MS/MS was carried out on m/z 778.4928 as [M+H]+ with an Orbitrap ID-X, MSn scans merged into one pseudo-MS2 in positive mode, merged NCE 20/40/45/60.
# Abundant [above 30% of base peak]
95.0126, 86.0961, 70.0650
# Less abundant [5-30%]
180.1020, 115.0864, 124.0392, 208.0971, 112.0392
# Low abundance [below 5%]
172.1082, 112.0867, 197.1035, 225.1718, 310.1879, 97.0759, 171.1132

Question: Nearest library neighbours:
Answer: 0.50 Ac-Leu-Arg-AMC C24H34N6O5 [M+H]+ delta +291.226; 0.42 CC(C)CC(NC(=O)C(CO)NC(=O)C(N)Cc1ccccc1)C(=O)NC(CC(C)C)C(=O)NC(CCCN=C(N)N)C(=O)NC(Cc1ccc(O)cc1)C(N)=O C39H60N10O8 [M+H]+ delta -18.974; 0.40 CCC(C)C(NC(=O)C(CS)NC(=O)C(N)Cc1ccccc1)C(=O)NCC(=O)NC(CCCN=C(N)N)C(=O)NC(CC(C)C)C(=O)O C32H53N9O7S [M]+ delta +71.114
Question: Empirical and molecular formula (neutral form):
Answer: C36H63N11O8
Question: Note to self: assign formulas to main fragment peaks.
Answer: 180.1020 C10H14NO2+; 115.0864 C5H11N2O+; 95.0126 C5H3O2+; 86.0961 C5H12N+; 70.0650 C4H8N+
Question: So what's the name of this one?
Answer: 2-furoyl-LIGRLO-amide
Question: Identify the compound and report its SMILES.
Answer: CCC(C)C(NC(=O)C(CC(C)C)NC(=O)c1ccco1)C(=O)NCC(=O)NC(CCCN=C(N)N)C(=O)NC(CC(C)C)C(=O)NC(CCCN)C(N)=O
